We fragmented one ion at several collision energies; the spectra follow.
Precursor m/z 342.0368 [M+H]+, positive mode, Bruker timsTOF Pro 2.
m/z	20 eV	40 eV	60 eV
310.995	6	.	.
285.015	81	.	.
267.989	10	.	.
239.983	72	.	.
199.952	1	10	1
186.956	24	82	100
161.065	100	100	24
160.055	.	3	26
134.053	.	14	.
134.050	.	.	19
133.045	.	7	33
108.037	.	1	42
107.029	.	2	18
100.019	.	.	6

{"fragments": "285.015 C10H11BrFN4+, 267.989 C10H8BrFN3+, 186.956 C7H5BrF+, 108.037 C7H5F+, 107.029 C7H4F+", "formula": "C12H13BrFN5O", "smiles": "CNC(=O)NCc1cn(Cc2ccc(F)cc2Br)nn1"}
